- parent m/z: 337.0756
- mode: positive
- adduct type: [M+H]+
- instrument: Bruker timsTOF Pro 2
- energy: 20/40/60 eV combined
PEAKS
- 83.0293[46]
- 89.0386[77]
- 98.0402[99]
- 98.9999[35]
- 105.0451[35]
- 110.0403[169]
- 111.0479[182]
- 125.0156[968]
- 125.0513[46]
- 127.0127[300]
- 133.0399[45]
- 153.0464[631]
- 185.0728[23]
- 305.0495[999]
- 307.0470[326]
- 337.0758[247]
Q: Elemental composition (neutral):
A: C16H14ClFN2O3
Q: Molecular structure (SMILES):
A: COC(=O)Nc1cc(NC(=O)Cc2ccc(Cl)cc2)ccc1F
